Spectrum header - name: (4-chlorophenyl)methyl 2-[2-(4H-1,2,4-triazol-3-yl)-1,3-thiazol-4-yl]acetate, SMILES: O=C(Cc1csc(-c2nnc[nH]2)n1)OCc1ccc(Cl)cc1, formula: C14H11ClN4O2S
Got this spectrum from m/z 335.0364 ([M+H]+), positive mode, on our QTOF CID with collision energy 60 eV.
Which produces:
strong (>30%): 125.0159
medium (5-30%): 89.0397 99.0006 142.0533 207.0142
Collision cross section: 178.6
